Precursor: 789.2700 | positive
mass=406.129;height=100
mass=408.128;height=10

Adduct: [2M+Na]+
Neutral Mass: 383.1401
Formula: C21H22ClN3O2
Instrument: Bruker timsTOF Pro 2
Collision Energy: 40 eV
Ccs: 282.9
